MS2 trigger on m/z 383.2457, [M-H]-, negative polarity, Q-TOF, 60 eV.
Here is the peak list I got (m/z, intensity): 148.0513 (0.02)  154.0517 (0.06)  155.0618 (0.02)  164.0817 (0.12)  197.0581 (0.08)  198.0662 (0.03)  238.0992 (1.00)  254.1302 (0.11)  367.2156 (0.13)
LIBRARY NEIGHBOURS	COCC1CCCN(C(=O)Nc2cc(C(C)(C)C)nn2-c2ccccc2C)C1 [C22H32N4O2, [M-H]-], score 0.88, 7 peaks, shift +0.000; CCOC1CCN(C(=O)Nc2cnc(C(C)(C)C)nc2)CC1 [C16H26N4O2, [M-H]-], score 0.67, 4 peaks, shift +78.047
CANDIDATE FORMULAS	C22H32N4O2 (+1.2 ppm), C19H38F2O3S (+5.2 ppm), C15H37N4O5P (+7.3 ppm); 37 CHNOPSFCl formulas within 10 ppm
FORMULA	C22H32N4O2
PRECURSOR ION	C22H31N4O2-
FRAGMENTS	367.2156 C21H27N4O2-, 254.1302 C15H16N3O-, 238.0992 C14H12N3O-, 164.0817 C8H10N3O-, 154.0517 C10H6N2-
SMILES	CCOC1CCN(C(=O)Nc2cc(C(C)(C)C)nn2-c2ccccc2C)CC1
